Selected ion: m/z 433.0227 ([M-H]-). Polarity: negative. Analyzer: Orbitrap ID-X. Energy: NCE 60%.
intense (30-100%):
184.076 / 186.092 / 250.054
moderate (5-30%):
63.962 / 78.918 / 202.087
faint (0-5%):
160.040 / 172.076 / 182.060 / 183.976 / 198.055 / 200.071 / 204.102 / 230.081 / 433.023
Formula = C19H19BrN2O3S
Smiles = Cc1cc(Br)ccc1NS(=O)(=O)c1cc2c3c(c1)CCC(=O)N3CCC2
